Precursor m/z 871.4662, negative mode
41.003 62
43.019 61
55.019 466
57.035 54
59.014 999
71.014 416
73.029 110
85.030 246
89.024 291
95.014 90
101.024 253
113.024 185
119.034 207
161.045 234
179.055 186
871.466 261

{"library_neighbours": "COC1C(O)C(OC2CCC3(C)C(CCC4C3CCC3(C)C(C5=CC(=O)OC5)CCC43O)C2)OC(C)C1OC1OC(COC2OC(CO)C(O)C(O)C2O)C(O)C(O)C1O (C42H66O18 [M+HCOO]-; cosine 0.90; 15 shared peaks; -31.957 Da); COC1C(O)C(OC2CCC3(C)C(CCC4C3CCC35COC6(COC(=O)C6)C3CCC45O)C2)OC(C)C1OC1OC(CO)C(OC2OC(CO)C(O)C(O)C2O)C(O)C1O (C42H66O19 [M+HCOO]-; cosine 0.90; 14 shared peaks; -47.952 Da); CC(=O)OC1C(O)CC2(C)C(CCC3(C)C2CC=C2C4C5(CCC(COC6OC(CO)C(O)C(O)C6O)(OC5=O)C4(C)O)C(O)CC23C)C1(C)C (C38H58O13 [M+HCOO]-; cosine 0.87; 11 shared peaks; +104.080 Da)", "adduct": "[M+HCOO]-", "formula": "C43H70O15", "rdbe": "9", "class": "Lipids and lipid-like molecules > Steroids and steroid derivatives > Steroidal glycosides", "smiles": "CC(=O)OC1C(OC2CCC34CC35CCC3(C)C(C6(C)CCC(C(C)(C)O)O6)C(O)CC3(C)C5CC(OC3OC(CO)C(O)C(O)C3O)C4C2(C)C)OCC(O)C1O", "name": "Astragaloside II", "reported_from": "Astragalus mongholicus, Astragalus membranaceus, among others", "instrument": "Orbitrap ID-X, MSn scans merged into one pseudo-MS2", "collision_energy": "merged NCE 20/30/40/60"}
